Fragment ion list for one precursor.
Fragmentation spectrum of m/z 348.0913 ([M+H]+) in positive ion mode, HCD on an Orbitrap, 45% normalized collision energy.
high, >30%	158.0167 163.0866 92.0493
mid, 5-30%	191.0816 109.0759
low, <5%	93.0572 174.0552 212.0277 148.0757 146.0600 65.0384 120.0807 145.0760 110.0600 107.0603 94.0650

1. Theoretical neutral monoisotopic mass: 347.0837
2. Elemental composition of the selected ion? C17H16ClFN3O2+
3. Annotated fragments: 163.0866 C9H11N2O+, 158.0167 C7H6ClFN+, 92.0493 C6H6N+
4. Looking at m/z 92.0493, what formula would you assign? C6H6N+
5. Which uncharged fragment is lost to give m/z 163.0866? C8H5ClFNO
6. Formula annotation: C17H15ClFN3O2
7. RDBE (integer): 11
8. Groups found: amide; lactam; benzene ring; pyridine; aryl fluoride; aryl chloride
9. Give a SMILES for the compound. O=C(NCc1cccnc1)C1CC(=O)N(c2ccc(Cl)c(F)c2)C1
10. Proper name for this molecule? EiM08-09420
